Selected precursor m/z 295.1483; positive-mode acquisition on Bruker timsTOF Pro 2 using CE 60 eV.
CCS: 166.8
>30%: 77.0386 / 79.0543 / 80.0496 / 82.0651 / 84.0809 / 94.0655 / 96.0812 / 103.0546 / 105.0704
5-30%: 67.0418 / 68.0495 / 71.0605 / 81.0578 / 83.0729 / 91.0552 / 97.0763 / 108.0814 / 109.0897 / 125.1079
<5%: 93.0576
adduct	[M+H]+
candidate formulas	C12H23FN2O3S (-1.1 ppm), C12H20F6O (-2.8 ppm), C15H22N2O2S (+2.8 ppm), C7H18F4N6O2 (-5.8 ppm), C10H20F2N6S (-9.5 ppm); 24 CHNOPSFCl formulas within 10 ppm
formula	C15H22N2O2S
groups	secondary amine, sulfonamide, benzene ring, piperidine, pyrrolidine
name	(4aS,7aS)-1-(2-ethylbenzenesulfonyl)-octahydro-1H-pyrrolo[3,4-b]pyridine
smiles	C1CC2CNCC2N(S(=O)(=O)c2ccccc2CC)C1
